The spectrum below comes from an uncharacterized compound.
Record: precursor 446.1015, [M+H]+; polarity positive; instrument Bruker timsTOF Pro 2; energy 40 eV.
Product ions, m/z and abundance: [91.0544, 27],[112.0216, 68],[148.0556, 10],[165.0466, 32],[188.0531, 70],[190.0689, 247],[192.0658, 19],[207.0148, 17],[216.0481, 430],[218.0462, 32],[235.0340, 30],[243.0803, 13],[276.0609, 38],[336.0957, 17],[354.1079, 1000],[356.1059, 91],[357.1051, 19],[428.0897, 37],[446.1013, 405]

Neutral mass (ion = [M+H]+): 446.1015 - 1.0073 = 445.0942 Da.
Taking C21H20FN3O3S2 from the 293 candidates at 10 ppm (+2.7 ppm error, RDBE 13).
MS2 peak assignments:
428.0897 C21H19FN3O2S2+, loss of water (H2O)
354.1079 C19H17FN3OS+, loss of C2H4O2S
276.0609 C13H11FN3OS+, loss of C8H10O2S
216.0481 C12H10NOS+, loss of C9H11FN2O2S
190.0689 C11H12NS+, loss of C10H9FN2O3S
188.0531 C11H10NS+, loss of C10H11FN2O3S
112.0216 C5H6NS+, loss of C16H15FN2O3S
Possible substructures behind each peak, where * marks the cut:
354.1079 *CN(*)c1cc(NC(=O)c2sc(Cc3ccccc3)nc2C)ccc1F
216.0481 *C(=O)c1sc(Cc2ccccc2)nc1C
190.0689 *c1sc(Cc2ccccc2)nc1C
188.0531 *c1sc(Cc2ccccc2)nc1C
Matched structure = 2-benzyl-N-[3-(1,1-dioxo-1lambda6,2-thiazolidin-2-yl)-4-fluorophenyl]-4-methyl-1,3-thiazole-5-carboxamide, C21H20FN3O3S2, c1(C)nc(Cc2ccccc2)sc1C(=O)Nc1ccc(F)c(N2CCCS2(=O)=O)c1
